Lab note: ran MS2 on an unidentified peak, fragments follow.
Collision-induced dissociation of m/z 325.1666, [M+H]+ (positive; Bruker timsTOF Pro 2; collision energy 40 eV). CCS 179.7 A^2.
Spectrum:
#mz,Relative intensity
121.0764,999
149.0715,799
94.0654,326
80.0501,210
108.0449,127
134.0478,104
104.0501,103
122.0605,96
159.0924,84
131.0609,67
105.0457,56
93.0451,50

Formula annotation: C18H20N4O2
Report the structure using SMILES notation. CC1CN(C(=O)C2CC2c2cnn(C)c2)c2ccccc2NC1=O
